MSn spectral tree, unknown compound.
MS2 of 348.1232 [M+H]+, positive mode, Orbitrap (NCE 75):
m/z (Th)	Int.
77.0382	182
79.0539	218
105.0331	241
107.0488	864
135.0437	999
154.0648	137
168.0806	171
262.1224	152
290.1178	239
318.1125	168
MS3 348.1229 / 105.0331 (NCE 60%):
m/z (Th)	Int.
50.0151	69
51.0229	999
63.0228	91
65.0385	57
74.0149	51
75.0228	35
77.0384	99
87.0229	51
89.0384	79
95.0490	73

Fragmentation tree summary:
C21H18NO4+, minus C14H13NO3 gives C7H5O+
- Which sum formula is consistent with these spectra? C21H17NO4
- Can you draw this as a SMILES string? c1cc2c(cc1Cc1cncc(Cc3ccc4c(c3)OCO4)c1)OCO2
- Best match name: 3,5-bis(1,3-benzodioxol-5-ylmethyl)pyridine
